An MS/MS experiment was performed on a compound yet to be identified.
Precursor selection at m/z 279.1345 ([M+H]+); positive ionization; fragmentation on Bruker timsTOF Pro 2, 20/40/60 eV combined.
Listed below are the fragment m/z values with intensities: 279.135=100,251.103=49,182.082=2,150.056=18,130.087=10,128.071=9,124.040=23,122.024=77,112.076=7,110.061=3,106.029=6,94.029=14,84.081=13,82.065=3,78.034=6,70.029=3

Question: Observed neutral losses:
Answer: C2H4 (ethylene) to 251.103
Question: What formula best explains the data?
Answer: C14H18N2O4
Question: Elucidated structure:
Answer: CCOc1ccc(C(=O)N2CCCC(C(=O)O)C2)cn1
